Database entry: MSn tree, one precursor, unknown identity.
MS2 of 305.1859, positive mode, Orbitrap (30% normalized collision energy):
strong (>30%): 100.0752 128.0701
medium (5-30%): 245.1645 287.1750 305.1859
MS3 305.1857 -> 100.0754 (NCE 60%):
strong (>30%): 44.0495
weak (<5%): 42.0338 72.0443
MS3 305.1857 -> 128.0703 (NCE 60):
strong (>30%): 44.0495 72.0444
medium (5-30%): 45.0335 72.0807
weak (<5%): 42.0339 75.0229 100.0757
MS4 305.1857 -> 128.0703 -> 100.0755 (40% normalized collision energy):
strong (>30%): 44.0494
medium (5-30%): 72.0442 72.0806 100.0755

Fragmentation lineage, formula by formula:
C17H25N2O3+ -(C12H15NO2)-> C5H10NO+
C17H25N2O3+ -(C11H15NO)-> C6H10NO2+ -(CO)-> C5H10NO+
Adduct	[M+H]+
Formula	C17H24N2O3
Smiles	CCN1CCOC(CC(=O)Nc2ccc(C(C)C)cc2)C1=O
